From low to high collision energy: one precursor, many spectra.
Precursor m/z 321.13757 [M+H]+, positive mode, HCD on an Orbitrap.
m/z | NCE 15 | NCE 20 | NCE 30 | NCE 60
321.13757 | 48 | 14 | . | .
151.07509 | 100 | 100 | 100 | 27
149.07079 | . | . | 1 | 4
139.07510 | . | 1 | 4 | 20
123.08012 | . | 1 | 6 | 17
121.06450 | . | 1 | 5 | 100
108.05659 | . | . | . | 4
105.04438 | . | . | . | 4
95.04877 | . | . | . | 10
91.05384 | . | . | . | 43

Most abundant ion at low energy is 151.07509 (C9H11O2+); at high energy it is 121.06450 (C8H9O+).
Q: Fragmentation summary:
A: 151.07509 C9H11O2+; 139.07510 C8H11O2+; 123.08012 C8H11O+; 121.06450 C8H9O+; 95.04877 C6H7O+; 91.05384 C7H7+
Q: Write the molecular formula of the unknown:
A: C15H20N4O2S
Q: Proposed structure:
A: O(C)c1ccc(OC)cc1CN1CCN(c2nncs2)CC1
